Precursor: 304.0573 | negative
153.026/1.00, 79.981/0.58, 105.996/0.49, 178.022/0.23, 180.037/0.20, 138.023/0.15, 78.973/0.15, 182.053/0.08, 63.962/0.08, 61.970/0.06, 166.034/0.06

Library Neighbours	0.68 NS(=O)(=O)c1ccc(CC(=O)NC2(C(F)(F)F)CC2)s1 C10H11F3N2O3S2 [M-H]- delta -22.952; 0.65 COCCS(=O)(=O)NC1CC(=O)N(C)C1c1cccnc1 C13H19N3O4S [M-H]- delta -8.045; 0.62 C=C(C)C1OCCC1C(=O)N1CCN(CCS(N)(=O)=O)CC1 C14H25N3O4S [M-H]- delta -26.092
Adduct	[M-H]-
Formula	C11H13F2N3O3S
Precursor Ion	C11H12F2N3O3S-
Rdbe	6
Smiles	COCCS(=O)(=O)NCc1nc2c(F)c(F)ccc2[nH]1
Instrument	Orbitrap ID-X
Collision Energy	NCE 60%
